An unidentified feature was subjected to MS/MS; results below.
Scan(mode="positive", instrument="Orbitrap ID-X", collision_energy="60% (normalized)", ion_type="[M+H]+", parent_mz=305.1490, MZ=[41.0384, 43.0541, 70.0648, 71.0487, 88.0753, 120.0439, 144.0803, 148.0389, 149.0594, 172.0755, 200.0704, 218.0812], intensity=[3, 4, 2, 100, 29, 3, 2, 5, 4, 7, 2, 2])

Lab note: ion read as [M+H]+, so M = 305.1490 - 1.0073 = 304.1417 Da.
Of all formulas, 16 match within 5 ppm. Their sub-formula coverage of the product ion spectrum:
C14H22F2N2OS -1.2 ppm, 88%
C10H21N6O3P +1.5 ppm, 96%
C16H20N2O4 -1.9 ppm, 100%
C9H17FN8O3 +3.2 ppm, 97%
C9H20N8O2S -4.2 ppm, 91%
On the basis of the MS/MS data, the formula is C16H20N2O4 (-1.9 ppm; 8 rings and double bonds).
Peak-by-peak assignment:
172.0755 C11H10NO+, loss of C5H11NO3
148.0389 C8H6NO2+, loss of C8H15NO2
88.0753 C4H10NO+, loss of C12H11NO3
71.0487 C4H7O+, loss of C12H14N2O3
43.0541 C3H7+, loss of C13H14N2O4
41.0384 C3H5+, loss of C13H16N2O4
Suggested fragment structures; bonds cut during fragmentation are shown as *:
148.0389 *C(=O)Nc1ccccc1C(*)=O
88.0753 *N1CCOCC1
71.0487 *C1CCCO1
The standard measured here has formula C16H20N2O4 and structure O=C(Nc1ccccc1C(=O)N1CCOCC1)C1CCCO1.
